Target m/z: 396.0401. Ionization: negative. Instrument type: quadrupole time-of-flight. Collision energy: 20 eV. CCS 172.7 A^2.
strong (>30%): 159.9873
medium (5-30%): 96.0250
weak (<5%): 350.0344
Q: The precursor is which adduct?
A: [M+HCOO]-
Q: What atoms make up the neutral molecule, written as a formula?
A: C11H9F4N5O2S
Q: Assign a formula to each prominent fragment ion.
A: 350.0344 C11H8F4N5O2S-, 159.9873 C5H3FNO2S-, 96.0250 C5H3FN-
Q: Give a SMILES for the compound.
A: O=S(=O)(c1cncc(F)c1)N1CCn2c(nnc2C(F)(F)F)C1
